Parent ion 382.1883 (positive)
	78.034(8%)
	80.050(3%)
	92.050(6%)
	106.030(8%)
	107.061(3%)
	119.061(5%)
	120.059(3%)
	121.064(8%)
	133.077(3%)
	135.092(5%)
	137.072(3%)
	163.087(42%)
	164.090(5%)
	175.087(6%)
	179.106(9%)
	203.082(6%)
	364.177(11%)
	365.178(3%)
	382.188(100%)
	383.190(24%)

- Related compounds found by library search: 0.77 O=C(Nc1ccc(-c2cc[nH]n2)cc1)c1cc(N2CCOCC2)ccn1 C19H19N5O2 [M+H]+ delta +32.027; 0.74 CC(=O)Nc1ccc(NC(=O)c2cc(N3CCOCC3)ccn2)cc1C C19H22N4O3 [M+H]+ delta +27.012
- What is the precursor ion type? [M+H]+
- State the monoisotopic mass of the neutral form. 381.1801
- Give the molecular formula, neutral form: C20H23N5O3
- What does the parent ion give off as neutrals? H2O (water) to 364.177
- Molecular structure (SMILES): Cc1noc2nc(C(C)C)cc(C(=O)Nc3ccc(N4CCOCC4)cn3)c12
- Identified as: 3-methyl-N-[5-(morpholin-4-yl)pyridin-2-yl]-6-(propan-2-yl)-[1,2]oxazolo[5,4-b]pyridine-4-carboxamide
- Which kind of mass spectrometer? Bruker timsTOF Pro 2
- Collision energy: 20/40/60 eV combined
- Collision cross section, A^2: 206.0
